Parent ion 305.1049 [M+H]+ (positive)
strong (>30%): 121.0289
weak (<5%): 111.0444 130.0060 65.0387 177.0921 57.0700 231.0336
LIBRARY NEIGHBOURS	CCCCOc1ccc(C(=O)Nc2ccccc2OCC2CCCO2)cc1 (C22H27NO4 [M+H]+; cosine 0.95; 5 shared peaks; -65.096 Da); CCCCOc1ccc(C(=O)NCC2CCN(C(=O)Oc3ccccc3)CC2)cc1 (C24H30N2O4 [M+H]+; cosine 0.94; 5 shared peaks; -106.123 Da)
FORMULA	C16H17ClN2O2
PRECURSOR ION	C16H18ClN2O2+
FRAGMENTS	121.0289 C7H5O2+
DIAGNOSTIC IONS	57.0700 = butyl cation
GROUPS	amide, benzene ring, pyridine, aryl chloride
SMILES	n1cc(Cl)ccc1NC(=O)c1ccc(OCCCC)cc1
NAME	4-butoxy-N-(5-chloropyridin-2-yl)benzamide
INSTRUMENT	Orbitrap ID-X
COLLISION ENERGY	60% (normalized)
